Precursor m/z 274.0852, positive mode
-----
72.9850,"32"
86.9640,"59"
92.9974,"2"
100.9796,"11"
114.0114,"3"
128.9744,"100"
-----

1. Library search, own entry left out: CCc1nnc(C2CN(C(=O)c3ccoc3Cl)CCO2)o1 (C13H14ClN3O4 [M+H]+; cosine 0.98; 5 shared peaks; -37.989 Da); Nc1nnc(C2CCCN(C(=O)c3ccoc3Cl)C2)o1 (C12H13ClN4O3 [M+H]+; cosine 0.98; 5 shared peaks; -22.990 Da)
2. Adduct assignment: [M+H]+
3. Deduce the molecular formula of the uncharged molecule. C12H16ClNO4
4. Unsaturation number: 5
5. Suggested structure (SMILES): COCC1CC(OC)CN1C(=O)c1ccoc1Cl
6. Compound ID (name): (2S,4S)-1-(2-chlorofuran-3-carbonyl)-4-methoxy-2-(methoxymethyl)pyrrolidine
7. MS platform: Bruker timsTOF Pro 2
8. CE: 60 eV
